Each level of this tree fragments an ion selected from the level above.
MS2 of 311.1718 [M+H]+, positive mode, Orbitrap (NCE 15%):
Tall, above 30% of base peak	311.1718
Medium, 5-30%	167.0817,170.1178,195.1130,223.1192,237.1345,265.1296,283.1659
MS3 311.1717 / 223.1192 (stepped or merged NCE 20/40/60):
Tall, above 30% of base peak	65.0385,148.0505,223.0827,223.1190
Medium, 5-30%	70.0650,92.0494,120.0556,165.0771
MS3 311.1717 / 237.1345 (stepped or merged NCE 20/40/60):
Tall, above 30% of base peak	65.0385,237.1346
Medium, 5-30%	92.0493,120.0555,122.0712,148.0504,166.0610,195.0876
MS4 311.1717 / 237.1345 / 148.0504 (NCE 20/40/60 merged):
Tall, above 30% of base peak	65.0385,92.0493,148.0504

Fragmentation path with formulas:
C14H23N4O4+, minus C4H8O2 gives C10H15N4O2+
C14H23N4O4+, minus C3H6O2 gives C11H17N4O2+, minus C4H11NO gives C7H6N3O+
Question: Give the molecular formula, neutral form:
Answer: C14H22N4O4
Question: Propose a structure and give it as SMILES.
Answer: CCCOCC(=O)N1CCCC1c1n[nH]nc1C(=O)OCC
